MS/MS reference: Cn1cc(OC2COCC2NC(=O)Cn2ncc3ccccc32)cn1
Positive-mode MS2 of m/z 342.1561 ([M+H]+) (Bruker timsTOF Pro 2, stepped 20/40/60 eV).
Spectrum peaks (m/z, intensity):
strong (>30%): 131.0610 [C8H7N2+] 342.1562 [C17H20N5O3+]
medium (5-30%): 77.0395 [C6H5+] 103.0550 104.0511 163.0394 167.0823 [C8H11N2O2+] 176.0827 [C9H10N3O+] 196.1089 [C9H14N3O2+] 324.1454 [C17H18N5O2+]
weak (<5%): 111.0559 [C5H7N2O+] 149.0711 [C8H9N2O+]
Ion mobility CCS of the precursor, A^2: 174.8
